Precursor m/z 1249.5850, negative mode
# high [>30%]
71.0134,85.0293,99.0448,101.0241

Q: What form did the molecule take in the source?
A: [M+HCOO]-
Q: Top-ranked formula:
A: C58H92O26
Q: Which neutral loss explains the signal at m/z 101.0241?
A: C55H88O25
Q: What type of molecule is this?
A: Lipids and lipid-like molecules > Prenol lipids > Terpene glycosides
Q: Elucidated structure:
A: CC=C(C)C(=O)OC1CC(C)(C)CC2C3=CCC4C5(C)CCC(OC6OC(C(=O)O)C(O)C(O)C6OC6OC(CO)C(O)C(OC7OCC(O)C(O)C7OC7OC(CO)C(O)C(O)C7O)C6O)C(C)(C)C5CCC4(C)C3(C)C(O)C(O)C12CO
Q: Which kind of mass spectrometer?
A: Orbitrap ID-X
Q: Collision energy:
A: stepped or merged NCE 15/20/60
